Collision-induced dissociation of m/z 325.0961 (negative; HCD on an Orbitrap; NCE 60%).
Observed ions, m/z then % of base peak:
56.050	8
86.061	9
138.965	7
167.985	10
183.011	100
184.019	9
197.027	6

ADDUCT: [M-H]-
CANDIDATE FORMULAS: C15H19ClN2O4 (+0.1 ppm), C9H11F5N8 (+2.1 ppm), C11H17F3N4O2S (+2.9 ppm), C9H19F4N2O4P (+4.7 ppm); 31 CHNOPSFCl formulas within 5 ppm
FORMULA: C15H19ClN2O4
FRAGMENTS: 86.061 C4H8NO-, 56.050 C3H6N-
SMILES: O=C(O)CCN(Cc1ccc(Cl)cc1)C(=O)N1CCOCC1
